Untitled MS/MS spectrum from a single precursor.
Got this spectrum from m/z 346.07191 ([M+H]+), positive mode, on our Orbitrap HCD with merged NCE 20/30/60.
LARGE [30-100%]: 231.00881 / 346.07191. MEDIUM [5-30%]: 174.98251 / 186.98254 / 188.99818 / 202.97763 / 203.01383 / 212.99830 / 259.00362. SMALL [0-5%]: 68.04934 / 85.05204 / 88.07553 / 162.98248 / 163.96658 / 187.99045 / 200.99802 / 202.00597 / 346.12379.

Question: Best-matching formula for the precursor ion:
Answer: C14H18Cl2N3O3+
Question: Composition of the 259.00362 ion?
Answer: C10H9Cl2N2O2+
Question: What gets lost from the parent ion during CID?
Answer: C4H9NO (morpholine) to 259.00362
Question: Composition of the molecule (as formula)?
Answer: C14H17Cl2N3O3
Question: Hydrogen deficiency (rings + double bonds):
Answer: 7
Question: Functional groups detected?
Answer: amide, aniline nitrogen, pyridine, morpholine, aryl chloride
Question: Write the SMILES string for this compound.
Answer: Clc1cc(Cl)cnc1N1CCOC(C(=O)N2CCOCC2)C1
